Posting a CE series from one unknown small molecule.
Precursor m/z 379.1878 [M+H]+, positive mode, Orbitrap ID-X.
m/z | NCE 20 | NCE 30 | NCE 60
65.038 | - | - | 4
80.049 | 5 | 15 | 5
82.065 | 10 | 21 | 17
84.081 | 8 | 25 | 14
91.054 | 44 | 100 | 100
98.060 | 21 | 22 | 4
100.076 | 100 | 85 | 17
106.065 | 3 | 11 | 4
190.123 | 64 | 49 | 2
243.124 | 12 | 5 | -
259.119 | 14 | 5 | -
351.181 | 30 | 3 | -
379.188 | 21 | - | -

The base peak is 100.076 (C5H10NO+) when the collision energy is low and 91.054 (C7H7+) when it is high.
Question: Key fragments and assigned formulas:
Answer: 190.123 C12H16NO+, 106.065 C7H8N+, 100.076 C5H10NO+, 98.060 C5H8NO+, 91.054 C7H7+, 84.081 C5H10N+, 82.065 C5H8N+, 80.049 C5H6N+
Question: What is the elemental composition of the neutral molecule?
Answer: C20H22N6O2
Question: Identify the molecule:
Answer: 2-[3-(benzyloxy)pyrrolidin-1-yl]-N-[3-(2H-1,2,3,4-tetrazol-5-yl)phenyl]acetamide
Question: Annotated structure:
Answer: O=C(CN1CCC(OCc2ccccc2)C1)Nc1cccc(-c2nn[nH]n2)c1
